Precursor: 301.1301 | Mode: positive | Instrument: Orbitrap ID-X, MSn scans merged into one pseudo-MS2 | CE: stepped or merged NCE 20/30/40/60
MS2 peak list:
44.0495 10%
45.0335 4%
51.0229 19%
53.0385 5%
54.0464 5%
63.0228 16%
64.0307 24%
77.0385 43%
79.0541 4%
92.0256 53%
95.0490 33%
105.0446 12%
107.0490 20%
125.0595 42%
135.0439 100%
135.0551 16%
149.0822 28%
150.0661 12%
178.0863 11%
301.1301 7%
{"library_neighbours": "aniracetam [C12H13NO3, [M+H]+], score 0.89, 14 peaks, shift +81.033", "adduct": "[M+H]+", "formula": "C15H16N4O3", "precursor_ion": "C15H17N4O3+", "fragments": "149.0822 C7H9N4+; 135.0439 C8H7O2+; 107.0490 C7H7O+; 95.0490 C6H7O+; 92.0256 C6H4O+; 77.0385 C6H5+; 64.0307 C5H4+; 63.0228 C5H3+", "smiles": "COc1cccc(C(=O)NCCNC(=O)c2cnccn2)c1"}
